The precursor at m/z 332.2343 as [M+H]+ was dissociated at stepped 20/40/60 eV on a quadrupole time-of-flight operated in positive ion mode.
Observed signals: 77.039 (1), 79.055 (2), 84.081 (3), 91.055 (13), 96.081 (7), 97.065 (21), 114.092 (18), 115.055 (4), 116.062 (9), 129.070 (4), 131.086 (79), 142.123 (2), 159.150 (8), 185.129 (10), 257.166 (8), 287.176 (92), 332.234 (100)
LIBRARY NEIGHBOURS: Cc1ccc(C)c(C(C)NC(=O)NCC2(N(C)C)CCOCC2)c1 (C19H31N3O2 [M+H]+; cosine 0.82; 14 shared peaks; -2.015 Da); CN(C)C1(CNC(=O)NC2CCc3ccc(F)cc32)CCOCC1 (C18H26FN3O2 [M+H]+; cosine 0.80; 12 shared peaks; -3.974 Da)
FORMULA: C19H29N3O2
FRAGMENTS: 287.176 C17H23N2O2+; 185.129 C9H17N2O2+; 159.150 C8H19N2O+; 131.086 C10H11+; 116.062 C9H8+; 114.092 C6H12NO+; 97.065 C6H9O+; 91.055 C7H7+
NEUTRAL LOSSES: C2H7N (dimethylamine or ethylamine) to 287.176
DIAGNOSTIC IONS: 91.055 = benzyl/tropylium
SMILES: CN(C)C1(CNC(=O)NCc2ccc3c(c2)CCC3)CCOCC1
